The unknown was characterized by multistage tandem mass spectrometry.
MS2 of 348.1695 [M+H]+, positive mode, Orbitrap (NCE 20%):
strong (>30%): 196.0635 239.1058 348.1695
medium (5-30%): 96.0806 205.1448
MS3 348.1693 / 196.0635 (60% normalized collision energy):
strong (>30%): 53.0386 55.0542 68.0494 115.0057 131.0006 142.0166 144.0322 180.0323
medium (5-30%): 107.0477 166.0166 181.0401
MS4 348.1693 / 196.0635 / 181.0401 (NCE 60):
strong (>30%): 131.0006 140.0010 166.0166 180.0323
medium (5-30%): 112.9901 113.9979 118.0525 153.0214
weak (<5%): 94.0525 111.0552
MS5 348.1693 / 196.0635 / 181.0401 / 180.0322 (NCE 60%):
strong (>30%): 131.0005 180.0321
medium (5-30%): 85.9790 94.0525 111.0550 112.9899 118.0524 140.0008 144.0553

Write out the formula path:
C16H23ClN7+, minus C7H12N4 gives C9H11ClN3+, minus CH3 gives C8H8ClN3+, minus H gives C8H7ClN3+
{"formula": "C16H22ClN7", "smiles": "CN(c1ncc(Cl)cn1)C1CCN(Cc2nnc3n2CCC3)CC1"}
